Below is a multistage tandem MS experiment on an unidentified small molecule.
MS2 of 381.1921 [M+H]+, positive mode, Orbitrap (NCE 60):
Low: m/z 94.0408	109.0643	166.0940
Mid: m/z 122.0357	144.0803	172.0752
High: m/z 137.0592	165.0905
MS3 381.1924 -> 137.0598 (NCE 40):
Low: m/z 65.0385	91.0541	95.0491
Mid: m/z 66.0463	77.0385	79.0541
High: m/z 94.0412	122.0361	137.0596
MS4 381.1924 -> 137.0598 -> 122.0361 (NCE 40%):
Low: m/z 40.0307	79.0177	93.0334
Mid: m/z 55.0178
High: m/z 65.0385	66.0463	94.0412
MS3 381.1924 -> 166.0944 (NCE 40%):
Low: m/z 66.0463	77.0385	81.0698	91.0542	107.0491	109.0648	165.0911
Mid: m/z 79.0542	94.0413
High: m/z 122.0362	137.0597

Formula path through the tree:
C21H25N4O3+ -(C13H16N4O)-> C8H9O2+ -(CH3)-> C7H6O2+
formula: C21H24N4O3
smiles: CCOc1cc(CNC(=O)c2cn(-c3ccc(C)c(C)c3)nn2)ccc1OC
name: 1-(3,4-dimethylphenyl)-N-(3-ethoxy-4-methoxybenzyl)-1H-1,2,3-triazole-4-carboxamide
